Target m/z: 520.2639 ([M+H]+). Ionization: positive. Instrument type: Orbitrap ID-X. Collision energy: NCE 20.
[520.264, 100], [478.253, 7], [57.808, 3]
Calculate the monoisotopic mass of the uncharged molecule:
519.2570
Provide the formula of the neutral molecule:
C25H32F3N7O2
Assign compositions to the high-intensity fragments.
478.253 C23H31F3N7O+
List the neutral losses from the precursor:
C2H2O (ketene) to 478.253
Is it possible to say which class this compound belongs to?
Piperidines / Phenylpiperidines
In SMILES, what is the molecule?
O(CCN1CCN(C(C)=O)CC1)c1ccc(C2CCN(C3=Nn4c(nnc4C(F)(F)F)CC3)CC2)cc1
